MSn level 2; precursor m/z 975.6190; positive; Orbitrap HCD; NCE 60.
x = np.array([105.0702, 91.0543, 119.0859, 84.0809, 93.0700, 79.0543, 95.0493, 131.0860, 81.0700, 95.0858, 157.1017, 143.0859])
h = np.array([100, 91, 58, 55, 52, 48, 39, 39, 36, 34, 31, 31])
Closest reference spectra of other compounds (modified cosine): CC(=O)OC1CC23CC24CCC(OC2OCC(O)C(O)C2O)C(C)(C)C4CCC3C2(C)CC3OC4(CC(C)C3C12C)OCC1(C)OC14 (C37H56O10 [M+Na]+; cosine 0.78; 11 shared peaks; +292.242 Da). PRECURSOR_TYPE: [M+NH4]+. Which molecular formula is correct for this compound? C53H83NO14. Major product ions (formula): 95.0493 C6H7O+, 84.0809 C5H10N+. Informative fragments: 84.0809 = tetrahydropyridinium (piperidine type). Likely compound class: Phenylpropanoids and polyketides / Macrolide lactams. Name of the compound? 001, RAD. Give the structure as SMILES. COC1CC2CCC(C)C(O)(O2)C(=O)C(=O)N2CCCCC2C(=O)OC(C(C)CC2CCC(OCCO)C(OC)C2)CC(=O)C(C)C=C(C)C(O)C(OC)C(=O)C(C)CC(C)C=CC=CC=C1C.
